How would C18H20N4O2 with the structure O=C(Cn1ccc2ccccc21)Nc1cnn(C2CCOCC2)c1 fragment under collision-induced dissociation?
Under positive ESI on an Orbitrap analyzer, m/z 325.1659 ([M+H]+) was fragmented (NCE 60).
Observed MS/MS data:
Dominant [>30%]: 130.065 [C9H8N+]
Intermediate [5-30%]: 43.018 [C2H3O+] 55.054 [C4H7+] 57.070 [C4H9+] 67.054 [C5H7+]
Minor [<5%]: 41.038 [C3H5+] 85.064 [C5H9O+] 96.055 [C4H6N3+] 143.073 253.108 [C14H13N4O+]
